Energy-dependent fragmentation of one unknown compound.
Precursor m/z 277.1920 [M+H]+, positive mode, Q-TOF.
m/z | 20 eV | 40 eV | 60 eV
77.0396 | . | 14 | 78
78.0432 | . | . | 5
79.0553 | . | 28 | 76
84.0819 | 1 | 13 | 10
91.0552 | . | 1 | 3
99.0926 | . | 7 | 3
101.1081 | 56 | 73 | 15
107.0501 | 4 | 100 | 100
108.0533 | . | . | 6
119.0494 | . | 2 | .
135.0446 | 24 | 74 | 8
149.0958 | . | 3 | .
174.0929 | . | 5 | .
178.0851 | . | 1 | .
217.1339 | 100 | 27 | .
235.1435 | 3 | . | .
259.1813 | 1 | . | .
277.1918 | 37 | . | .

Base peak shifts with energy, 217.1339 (C13H17N2O+) first, then 107.0501 (C7H7O+) at the top of the ramp.
Major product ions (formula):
217.1339 C13H17N2O+; 135.0446 C8H7O2+; 107.0501 C7H7O+; 101.1081 C5H13N2+; 84.0819 C5H10N+; 79.0553 C6H7+; 77.0396 C6H5+
Neutral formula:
C16H24N2O2
Structure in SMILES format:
c1ccc(CC(=O)N2CCNCC2C)c(OC(C)C)c1
